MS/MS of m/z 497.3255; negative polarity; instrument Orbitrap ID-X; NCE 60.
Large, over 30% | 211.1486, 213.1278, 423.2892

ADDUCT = [M-H]-
FORMULA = C31H46O5
CLASS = Prenol lipids / Triterpenoids
NP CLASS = Terpenoids / Triterpenoids / Lanostane, Tirucallane and Euphane triterpenoids
GROUPS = carboxylic acid, alcohol
SMILES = C=C(CCC(C(=O)O)C1C(O)CC2(C)C3=CCC(C(=C)C)C(C)(CCC(=O)O)C3=CCC12C)C(C)C
NAME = Poricoic acid A
REPORTED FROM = Wolfiporia extensa
